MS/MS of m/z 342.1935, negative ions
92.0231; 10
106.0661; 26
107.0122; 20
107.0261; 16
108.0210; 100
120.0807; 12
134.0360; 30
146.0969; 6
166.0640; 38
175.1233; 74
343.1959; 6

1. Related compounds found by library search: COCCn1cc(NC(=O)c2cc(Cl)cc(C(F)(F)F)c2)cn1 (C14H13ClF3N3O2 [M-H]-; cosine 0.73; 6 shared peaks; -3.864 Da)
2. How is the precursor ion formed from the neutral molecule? [M-H]-
3. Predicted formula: C18H25N5O2
4. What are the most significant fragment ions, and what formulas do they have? 175.1233 C11H15N2-, 166.0640 C7H8N3O2-, 134.0360 C6H4N3O-, 108.0210 C4H2N3O-, 106.0661 C7H8N-
5. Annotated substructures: methoxy, aniline nitrogen, urea, benzene ring, piperazine, pyrazole
6. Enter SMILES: COCCn1cc(NC(=O)N2CCN(c3cccc(C)c3)CC2)cn1
7. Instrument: Bruker timsTOF Pro 2
8. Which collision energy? 40 eV
9. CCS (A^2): 198.9
